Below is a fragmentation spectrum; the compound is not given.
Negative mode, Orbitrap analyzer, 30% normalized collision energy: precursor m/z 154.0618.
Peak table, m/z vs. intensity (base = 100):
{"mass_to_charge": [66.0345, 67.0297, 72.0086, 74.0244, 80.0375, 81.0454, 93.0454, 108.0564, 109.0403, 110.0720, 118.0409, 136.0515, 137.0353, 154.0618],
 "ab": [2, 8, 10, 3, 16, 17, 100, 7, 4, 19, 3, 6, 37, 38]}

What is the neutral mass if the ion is [M-H]-? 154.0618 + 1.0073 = 155.0691 Da.
Lone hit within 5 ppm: C6H9N3O2; error -2.6 ppm; RDBE 4.
Fragments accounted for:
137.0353 C6H5N2O2-, loss of ammonia (H3N)
110.0720 C5H8N3-, loss of carbon dioxide (CO2)
93.0454 C5H5N2-, loss of CH3NO2
81.0454 C4H5N2-, loss of C2H3NO2
80.0375 C4H4N2-, loss of C2H4NO2
Give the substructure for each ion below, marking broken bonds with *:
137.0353 *C(Cc1cnc[nH]1)C(=O)O
110.0720 *C(N)Cc1cnc[nH]1
93.0454 *C(*)Cc1cnc[nH]1
81.0454 *Cc1cnc[nH]1
NP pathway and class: Amino acids and Peptides; Small peptides; Aminoacids
Biological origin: Caenorhabditis elegans, Phaseolus vulgaris, among others
The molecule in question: L-histidine (C6H9N3O2), SMILES C(c1cnc[nH]1)C(N)C(=O)O.
